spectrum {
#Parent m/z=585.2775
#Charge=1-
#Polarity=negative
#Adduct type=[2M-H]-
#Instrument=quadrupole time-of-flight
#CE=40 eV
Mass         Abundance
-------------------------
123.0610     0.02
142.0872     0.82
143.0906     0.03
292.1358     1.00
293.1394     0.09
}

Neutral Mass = 293.1427
Formula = C16H20FNO3
Name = 2-{1-[2-(2-fluoro-5-methylphenyl)acetyl]piperidin-4-yl}acetic acid
Smiles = Cc1ccc(F)c(CC(=O)N2CCC(CC(=O)O)CC2)c1
